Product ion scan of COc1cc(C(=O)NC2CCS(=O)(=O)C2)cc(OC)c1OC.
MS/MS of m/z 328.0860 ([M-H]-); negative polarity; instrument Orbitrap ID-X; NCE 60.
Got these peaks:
41.998=0.09 <CNO-> / 63.962=1.00 <O2S-> / 64.970=0.02 <HO2S-> / 78.985=0.40 <CH3O2S-> / 151.039=0.02 / 166.063=0.04
